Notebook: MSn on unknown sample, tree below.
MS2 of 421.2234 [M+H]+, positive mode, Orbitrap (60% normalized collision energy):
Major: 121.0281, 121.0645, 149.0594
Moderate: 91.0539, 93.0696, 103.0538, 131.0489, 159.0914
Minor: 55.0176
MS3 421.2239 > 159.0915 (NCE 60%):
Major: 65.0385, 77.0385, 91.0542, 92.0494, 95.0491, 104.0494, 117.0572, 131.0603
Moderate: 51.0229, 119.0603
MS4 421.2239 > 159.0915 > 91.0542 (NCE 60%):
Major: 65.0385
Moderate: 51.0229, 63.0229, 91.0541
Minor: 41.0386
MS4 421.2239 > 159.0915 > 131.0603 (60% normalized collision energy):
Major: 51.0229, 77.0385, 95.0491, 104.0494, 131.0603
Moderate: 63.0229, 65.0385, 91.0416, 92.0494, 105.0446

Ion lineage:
C24H29N4O3+ -(C14H18N2O3)-> C10H11N2+ -(C3H4N2)-> C7H7+
C24H29N4O3+ -(C14H18N2O3)-> C10H11N2+ -(C2H4)-> C8H7N2+
FORMULA	C24H28N4O3
SMILES	CCOc1ccccc1C(=O)N1CCCC1C(=O)NCc1nc2ccccc2n1CC
